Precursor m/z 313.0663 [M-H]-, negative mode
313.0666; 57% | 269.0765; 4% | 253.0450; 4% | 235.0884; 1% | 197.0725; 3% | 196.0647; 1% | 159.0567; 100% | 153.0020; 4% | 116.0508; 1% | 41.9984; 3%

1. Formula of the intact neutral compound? C16H14N2O3S
2. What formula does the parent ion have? C16H13N2O3S-
3. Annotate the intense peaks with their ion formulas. 269.0765 C15H13N2OS-; 253.0450 C14H9N2OS-; 159.0567 C9H7N2O-
4. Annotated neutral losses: CO2 (carbon dioxide) to 269.0765; C2H4O2 (acetic acid) to 253.0450
5. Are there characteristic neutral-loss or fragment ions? 41.9984 = cyanate
6. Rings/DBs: 11
7. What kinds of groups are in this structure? carboxylic acid, amide, benzene ring, indole, thiophene
8. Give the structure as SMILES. O=C(O)CC(NC(=O)c1ccc2cc[nH]c2c1)c1cccs1
9. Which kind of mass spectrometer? Orbitrap ID-X
10. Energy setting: 20% (normalized)
